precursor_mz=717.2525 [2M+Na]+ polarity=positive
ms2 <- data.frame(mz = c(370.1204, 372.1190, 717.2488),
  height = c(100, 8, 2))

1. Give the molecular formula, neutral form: C17H21N3O3S
2. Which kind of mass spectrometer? Bruker timsTOF Pro 2
3. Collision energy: 20 eV
4. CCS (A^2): 273.2
